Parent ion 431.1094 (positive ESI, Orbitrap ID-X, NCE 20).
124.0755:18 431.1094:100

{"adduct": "[M+H]+", "formula": "C21H17ClF2N4O2", "smiles": "c1(-c2c(O)cccc2F)c(Cl)cc2c(N3CCN(C(=O)C=C)CC3)ncnc2c1F"}
